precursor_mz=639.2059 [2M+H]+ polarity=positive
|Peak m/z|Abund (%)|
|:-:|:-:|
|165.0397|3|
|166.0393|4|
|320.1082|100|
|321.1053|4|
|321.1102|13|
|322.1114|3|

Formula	C15H17N3O3S
Instrument	Bruker timsTOF Pro 2
Collision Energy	20 eV
Ccs	238.8
